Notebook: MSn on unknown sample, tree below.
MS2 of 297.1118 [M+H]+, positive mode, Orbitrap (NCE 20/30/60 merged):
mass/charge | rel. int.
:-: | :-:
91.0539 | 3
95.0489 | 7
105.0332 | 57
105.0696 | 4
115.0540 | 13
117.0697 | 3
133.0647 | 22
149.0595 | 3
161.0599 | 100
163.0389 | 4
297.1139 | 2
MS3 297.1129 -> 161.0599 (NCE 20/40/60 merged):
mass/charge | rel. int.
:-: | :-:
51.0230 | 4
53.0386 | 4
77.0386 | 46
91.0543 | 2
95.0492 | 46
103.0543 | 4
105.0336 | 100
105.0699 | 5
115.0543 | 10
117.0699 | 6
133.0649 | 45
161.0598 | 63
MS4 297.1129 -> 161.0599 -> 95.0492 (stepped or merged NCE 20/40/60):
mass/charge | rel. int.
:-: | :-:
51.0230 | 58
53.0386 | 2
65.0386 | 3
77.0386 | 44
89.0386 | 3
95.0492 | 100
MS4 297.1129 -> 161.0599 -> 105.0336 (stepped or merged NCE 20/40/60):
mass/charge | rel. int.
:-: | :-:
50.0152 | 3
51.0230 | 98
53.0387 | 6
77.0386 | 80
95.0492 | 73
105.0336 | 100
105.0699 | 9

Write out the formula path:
C18H17O4+ -(C8H8O2)-> C10H9O2+ -(C4H2O)-> C6H7O+
C18H17O4+ -(C8H8O2)-> C10H9O2+ -(C3H4O)-> C7H5O+
1. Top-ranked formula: C18H16O4
2. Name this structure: Dalosirvat
3. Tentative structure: O=C(CCC(=O)c1ccc2c(c1)OCCO2)c1ccccc1
